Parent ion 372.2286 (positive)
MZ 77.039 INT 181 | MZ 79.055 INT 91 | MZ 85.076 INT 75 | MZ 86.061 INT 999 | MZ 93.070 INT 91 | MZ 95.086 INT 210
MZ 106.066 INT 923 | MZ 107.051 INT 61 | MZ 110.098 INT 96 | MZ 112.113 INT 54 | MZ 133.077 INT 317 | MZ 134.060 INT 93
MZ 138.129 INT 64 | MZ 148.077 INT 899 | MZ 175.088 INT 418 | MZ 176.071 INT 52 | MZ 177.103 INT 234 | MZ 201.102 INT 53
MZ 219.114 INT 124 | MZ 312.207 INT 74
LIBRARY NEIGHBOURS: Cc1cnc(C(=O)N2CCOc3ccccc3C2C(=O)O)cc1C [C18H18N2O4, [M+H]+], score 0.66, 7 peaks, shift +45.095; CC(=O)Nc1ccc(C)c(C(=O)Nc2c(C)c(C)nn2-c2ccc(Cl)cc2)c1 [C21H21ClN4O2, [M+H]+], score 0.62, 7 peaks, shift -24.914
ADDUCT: [M+H]+
FORMULA: C21H29N3O3
FRAGMENTS: 175.088 C10H11N2O+, 148.077 C9H10NO+, 133.077 C8H9N2+, 106.066 C7H8N+, 86.061 C4H8NO+
SMILES: CC(=O)Nc1cccc(CC(=O)N2CCN(C(C)=O)C3(CCCCC3)C2)c1
NAME: N-[3-(2-{1-acetyl-1,4-diazaspiro[5.5]undecan-4-yl}-2-oxoethyl)phenyl]acetamide
INSTRUMENT: Bruker timsTOF Pro 2
COLLISION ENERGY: 60 eV
CCS: 181.1
